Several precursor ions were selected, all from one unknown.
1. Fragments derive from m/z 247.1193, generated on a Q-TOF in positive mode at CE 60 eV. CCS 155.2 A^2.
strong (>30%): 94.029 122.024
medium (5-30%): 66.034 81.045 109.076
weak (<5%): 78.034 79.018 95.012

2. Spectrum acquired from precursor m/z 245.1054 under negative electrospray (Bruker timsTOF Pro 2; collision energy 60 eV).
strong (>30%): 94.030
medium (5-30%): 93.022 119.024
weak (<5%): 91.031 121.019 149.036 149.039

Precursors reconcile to 246.1120 from 247.1193 as [M+H]+, 246.1127 from 245.1054 as [M-H]-.
formula	C12H14N4O2
fragments	from the [M-H]- precursor, 119.024 C6H3N2O-, 94.030 C5H4NO-
smiles	O=C(NCCCn1cccn1)c1ccc(O)nc1
